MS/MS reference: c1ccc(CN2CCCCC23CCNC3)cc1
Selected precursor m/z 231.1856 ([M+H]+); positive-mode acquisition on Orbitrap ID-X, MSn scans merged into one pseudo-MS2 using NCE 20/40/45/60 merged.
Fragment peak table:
over 30%: 65.0385 [C5H5+]; 91.0540 [C7H7+]; 231.1857 [C15H23N2+]
5 to 30%: 124.1119 [C8H14N+]; 203.1543 [C13H19N2+]; 214.1591 [C15H20N+]
up to 5%: 96.0805 [C6H10N+]; 202.1589 [C14H20N+]
